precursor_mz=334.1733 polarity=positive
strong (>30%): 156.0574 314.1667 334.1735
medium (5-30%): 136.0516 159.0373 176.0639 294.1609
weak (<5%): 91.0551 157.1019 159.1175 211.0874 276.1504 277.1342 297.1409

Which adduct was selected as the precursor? [M+H]+. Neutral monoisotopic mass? 333.1653. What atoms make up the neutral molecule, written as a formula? C18H21F2N3O. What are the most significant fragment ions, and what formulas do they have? 314.1667 C18H21FN3O+, 294.1609 C18H20N3O+, 176.0639 C6H8F2N3O+, 159.0373 C6H5F2N2O+, 156.0574 C6H7FN3O+, 136.0516 C6H6N3O+. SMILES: Cn1ncc(C(=O)NC2CCCC2Cc2ccccc2)c1C(F)F. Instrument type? Bruker timsTOF Pro 2. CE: 20 eV. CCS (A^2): 172.1.
